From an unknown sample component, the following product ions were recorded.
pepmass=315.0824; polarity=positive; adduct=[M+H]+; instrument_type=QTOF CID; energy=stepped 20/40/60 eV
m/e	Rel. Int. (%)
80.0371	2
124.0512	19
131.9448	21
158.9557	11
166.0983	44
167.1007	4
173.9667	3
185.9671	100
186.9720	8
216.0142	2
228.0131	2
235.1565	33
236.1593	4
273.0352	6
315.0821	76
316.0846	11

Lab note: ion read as [M+H]+, so M = 315.0824 - 1.0073 = 314.0751 Da.
Elemental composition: C12H19BrN4O, +2.9 ppm, RDBE 5.
Can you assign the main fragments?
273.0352 C9H14BrN4O+, loss of propene (C3H6)
235.1565 C12H19N4O+, loss of hydrogen bromide (BrH)
185.9671 C5H5BrN3+, loss of C7H15NO
173.9667 C4H5BrN3+, loss of C8H15NO
158.9557 C4H4BrN2+, loss of C8H16N2O
Our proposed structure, CCCNC(=O)CN(CCC)c1ncncc1Br, matches the formula C12H19BrN4O.
